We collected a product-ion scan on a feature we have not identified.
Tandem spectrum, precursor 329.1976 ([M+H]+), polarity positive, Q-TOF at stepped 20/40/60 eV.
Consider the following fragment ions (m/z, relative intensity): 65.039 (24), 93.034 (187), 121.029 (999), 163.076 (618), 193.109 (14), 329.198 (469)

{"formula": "C18H24N4O2", "smiles": "CCCOc1ccc(C(=O)N2CCCC(c3nncn3C)C2)cc1"}
